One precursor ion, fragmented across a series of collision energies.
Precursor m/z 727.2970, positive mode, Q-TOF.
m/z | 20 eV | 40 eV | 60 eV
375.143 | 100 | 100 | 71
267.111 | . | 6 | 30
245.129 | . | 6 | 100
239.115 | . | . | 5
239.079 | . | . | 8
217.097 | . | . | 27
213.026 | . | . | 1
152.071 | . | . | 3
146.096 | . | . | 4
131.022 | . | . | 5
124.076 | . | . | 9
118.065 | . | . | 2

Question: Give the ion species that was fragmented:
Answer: [2M+Na]+
Question: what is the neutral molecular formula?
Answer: C19H20N4O3
Question: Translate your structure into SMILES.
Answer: c1(-c2noc(CCC(=O)N3CCC(Nc4ccccc4)C3)n2)ccco1
Question: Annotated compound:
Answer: 3-[3-(furan-2-yl)-1,2,4-oxadiazol-5-yl]-1-[3-(phenylamino)pyrrolidin-1-yl]propan-1-one
